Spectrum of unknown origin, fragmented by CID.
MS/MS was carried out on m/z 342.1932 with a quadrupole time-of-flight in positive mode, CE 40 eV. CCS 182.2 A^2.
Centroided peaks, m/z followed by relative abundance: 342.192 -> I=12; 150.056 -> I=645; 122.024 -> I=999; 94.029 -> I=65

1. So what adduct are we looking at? [M+H]+
2. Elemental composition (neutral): C18H23N5O2
3. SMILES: CCOc1ccc(C(=O)N2CCCN(c3ccc(C)nn3)CC2)cn1
4. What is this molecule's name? 1-(6-ethoxypyridine-3-carbonyl)-4-(6-methylpyridazin-3-yl)-1,4-diazepane
